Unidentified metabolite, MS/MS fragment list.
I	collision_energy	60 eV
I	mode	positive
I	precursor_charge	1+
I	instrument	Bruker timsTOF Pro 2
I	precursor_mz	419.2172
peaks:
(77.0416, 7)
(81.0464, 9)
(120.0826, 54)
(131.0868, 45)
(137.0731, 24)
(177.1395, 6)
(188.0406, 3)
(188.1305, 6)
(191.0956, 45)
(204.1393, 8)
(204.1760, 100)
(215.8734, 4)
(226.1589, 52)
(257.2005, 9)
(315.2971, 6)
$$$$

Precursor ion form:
[M+Na]+
Mass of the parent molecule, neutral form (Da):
396.2274
What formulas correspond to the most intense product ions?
204.1760 C14H22N+; 204.1393 C13H18NO+; 191.0956 C9H11N4O+; 131.0868 C10H11+; 81.0464 C4H5N2+
Q: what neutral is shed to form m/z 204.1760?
C7H6N5NaO2
Which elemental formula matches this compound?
C21H28N6O2
In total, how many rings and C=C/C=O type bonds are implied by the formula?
11
Groups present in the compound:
amide; piperidine
Molecular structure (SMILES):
Cc1nc(Cn2cc(C(=O)N3CCC4(CC3)C3CC5CC(C3)CC4C5)nn2)no1
